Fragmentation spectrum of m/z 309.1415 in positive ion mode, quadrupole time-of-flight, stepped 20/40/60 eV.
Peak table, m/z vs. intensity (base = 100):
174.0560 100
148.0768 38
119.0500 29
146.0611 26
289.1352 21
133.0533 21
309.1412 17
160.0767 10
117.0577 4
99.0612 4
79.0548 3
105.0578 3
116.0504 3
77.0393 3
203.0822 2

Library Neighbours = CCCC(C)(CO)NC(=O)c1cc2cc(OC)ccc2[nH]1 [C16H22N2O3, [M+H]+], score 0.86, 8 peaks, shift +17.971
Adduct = [M+H]+
Formula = C16H18F2N2O2
Fragments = 289.1352 C16H18FN2O2+, 174.0560 C10H8NO2+, 117.0577 C8H7N+
Neutral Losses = FH (hydrogen fluoride) to 289.1352
Groups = amide, methoxy, benzene ring, indole
Smiles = COc1ccc2[nH]c(C(=O)NCC3CCCC3(F)F)cc2c1
